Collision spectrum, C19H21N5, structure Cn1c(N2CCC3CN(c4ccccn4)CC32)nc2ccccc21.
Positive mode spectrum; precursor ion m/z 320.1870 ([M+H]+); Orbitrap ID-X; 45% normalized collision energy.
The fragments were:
strong (>30%): 173.107 [C11H13N2+]
medium (5-30%): 95.060 [C5H7N2+] 107.060 [C6H7N2+] 145.076 [C9H9N2+] 147.091 [C9H11N2+] 160.087 [C9H10N3+] 226.134 [C14H16N3+] 320.187 [C19H22N5+]
